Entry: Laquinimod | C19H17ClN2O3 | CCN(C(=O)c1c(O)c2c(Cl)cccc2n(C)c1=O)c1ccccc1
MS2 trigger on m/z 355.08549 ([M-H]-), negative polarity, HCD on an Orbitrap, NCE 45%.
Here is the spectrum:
Low (below 5%): 208.01601 355.08585
Mid (5-30%): 118.06566 92.04999 93.03403
High (above 30% of base peak): 120.08128
